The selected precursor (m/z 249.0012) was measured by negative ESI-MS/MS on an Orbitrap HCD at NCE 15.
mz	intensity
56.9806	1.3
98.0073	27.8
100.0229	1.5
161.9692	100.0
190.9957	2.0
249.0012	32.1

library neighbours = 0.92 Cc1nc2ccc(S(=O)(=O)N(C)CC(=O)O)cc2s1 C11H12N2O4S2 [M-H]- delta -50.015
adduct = [M-H]-
candidate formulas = C7H7F5O2S (-0.9 ppm), C7H10N2O4S2 (+1.1 ppm), C9H5F3O5 (-1.7 ppm), C7H8ClFN4OS (-2.6 ppm), C5H12FO6PS (+3.4 ppm); 18 CHNOPSFCl formulas within 5 ppm
formula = C7H10N2O4S2
fragments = 161.9692 C4H4NO2S2-; 98.0073 C4H4NS-
smiles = Cc1ncc(S(=O)(=O)N(C)CC(=O)O)s1
